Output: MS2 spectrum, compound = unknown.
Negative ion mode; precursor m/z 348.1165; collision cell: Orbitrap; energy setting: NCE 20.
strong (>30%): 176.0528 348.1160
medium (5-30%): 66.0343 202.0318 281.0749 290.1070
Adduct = [M-H]-
Formula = C20H19N3OS
Smiles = Cn1ccc2cc(NC(=O)CC(c3ccsc3)n3cccc3)ccc21
